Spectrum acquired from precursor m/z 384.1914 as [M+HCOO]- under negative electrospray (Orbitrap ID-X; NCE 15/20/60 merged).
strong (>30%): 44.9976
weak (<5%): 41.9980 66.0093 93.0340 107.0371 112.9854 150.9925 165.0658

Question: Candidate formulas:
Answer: C13H22FN9O (+0.2 ppm), C17H29ClF3N (-2.6 ppm), C16H21N9 (+3.6 ppm), C20H25N3O2 (-4.4 ppm); 15 CHNOPSFCl formulas within 5 ppm
Question: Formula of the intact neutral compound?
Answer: C20H25N3O2
Question: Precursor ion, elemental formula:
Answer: C21H26N3O4-
Question: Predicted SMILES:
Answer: COc1ccccc1NC(=O)NCCc1ccc2c(c1)CCCN2C
